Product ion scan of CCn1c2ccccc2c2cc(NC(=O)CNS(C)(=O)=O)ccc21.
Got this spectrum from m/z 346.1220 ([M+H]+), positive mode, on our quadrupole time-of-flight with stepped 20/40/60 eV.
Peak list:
strong (>30%): 182.0842 195.0921 210.1154 211.1229 221.1073
medium (5-30%): 179.0730 181.0767 194.0943 223.1224 267.1362 346.1220
weak (<5%): 209.1067
